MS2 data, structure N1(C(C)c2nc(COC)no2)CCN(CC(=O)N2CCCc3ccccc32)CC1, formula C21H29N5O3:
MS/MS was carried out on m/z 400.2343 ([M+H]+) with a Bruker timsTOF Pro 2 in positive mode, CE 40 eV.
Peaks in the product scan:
LARGE (above 30% of base peak)	286.1924 125.1082
MEDIUM (5-30%)	172.0770 168.1142 112.1004 98.0849 82.0661
SMALL (below 5%)	239.1504 146.0976 111.0926 97.0772
